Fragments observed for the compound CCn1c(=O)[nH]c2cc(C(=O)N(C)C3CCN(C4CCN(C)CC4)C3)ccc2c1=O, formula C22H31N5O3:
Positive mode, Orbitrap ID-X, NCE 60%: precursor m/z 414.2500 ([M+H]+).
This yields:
strong (above 30% of base peak) at m/z 98.0961 [C6H12N+]; 70.0648 [C4H8N+]; 55.0540 [C4H7+].
medium (5-30%) at m/z 96.0805 [C6H10N+]; 44.0493 [C2H6N+].
weak (below 5%) at m/z 42.0337 [C2H4N+]; 69.0696 [C5H9+]; 83.0726 [C5H9N+].
